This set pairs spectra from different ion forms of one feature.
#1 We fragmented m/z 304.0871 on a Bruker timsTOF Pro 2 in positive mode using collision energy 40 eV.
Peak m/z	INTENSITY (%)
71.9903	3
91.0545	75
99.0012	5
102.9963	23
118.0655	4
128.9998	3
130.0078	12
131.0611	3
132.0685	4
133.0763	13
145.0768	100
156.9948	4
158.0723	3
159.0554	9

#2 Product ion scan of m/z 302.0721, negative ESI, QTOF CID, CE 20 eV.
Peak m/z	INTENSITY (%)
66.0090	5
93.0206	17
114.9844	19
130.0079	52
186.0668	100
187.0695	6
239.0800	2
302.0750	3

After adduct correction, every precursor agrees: 303.0798 from 304.0871 as [M+H]+; 303.0794 from 302.0721 as [M-H]-.
{"formula": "C13H13N5O2S", "fragments": "from the [M+H]+ precursor, 159.0554 C9H7N2O+, 145.0768 C9H9N2+, 133.0763 C8H9N2+, 130.0078 C3H4N3OS+, 91.0545 C7H7+", "smiles": "Cc1cccc(-c2noc(Cn3cnnc3S(C)=O)n2)c1"}
